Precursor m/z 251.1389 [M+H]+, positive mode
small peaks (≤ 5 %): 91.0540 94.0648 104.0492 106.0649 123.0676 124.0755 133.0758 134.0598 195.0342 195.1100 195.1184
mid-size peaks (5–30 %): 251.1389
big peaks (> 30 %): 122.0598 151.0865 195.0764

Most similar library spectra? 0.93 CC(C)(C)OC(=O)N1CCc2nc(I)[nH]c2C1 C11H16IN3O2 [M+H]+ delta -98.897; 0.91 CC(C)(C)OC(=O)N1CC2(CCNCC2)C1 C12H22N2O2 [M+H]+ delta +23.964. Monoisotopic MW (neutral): 250.1317. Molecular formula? C13H18N2O3. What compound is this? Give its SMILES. CC(C)(C)OC(=O)N1CCc2[nH]c(=O)ccc2C1. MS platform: Orbitrap ID-X. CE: merged NCE 20/30/60.
